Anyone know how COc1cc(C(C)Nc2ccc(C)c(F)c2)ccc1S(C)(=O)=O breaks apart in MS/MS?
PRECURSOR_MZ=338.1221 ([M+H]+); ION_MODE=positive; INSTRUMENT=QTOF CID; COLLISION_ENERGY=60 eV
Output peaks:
77.039 288
83.029 90
91.054 999
93.071 46
103.052 69
103.055 44
104.063 211
109.045 51
111.049 159
119.049 56
119.070 55
121.066 207
122.070 111
124.055 117
126.072 157
133.030 67
135.045 127
136.054 71
149.059 105
Collision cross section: 198.4
